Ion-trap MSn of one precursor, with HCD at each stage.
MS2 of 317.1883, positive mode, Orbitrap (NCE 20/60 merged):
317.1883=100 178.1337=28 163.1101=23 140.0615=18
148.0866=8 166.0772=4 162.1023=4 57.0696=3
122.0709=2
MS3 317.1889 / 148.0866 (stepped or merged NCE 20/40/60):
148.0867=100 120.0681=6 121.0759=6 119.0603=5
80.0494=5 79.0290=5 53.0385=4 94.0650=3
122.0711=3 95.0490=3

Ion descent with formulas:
C16H22FN6+, minus C8H12FN3 gives C8H10N3+
adduct: [M+H]+
formula: C16H21FN6
smiles: CC(C)(C)c1ccc(N2CCN(c3ncc(F)cn3)CC2)nn1
